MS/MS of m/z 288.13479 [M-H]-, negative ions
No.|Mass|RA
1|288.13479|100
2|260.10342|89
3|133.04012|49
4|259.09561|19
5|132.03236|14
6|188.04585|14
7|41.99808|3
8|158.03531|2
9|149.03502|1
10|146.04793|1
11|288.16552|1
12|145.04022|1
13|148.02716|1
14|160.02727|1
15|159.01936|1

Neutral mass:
289.1426
Elemental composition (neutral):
C15H19N3O3
Top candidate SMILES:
CCOc1nc2ccc(C(=O)NCC3CCCO3)cc2[nH]1
Instrument:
Orbitrap ID-X
Collision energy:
stepped or merged NCE 20/30/60
